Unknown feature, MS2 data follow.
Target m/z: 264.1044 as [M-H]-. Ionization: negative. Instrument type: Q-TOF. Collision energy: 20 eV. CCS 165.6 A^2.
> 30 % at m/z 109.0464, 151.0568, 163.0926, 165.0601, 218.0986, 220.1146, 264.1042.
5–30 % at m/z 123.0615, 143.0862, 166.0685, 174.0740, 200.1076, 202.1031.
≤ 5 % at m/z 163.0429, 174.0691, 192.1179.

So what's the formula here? C14H16FNO3
Structure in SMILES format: Cc1ccc(C(=O)N(CC(=O)O)CC2CC2)cc1F
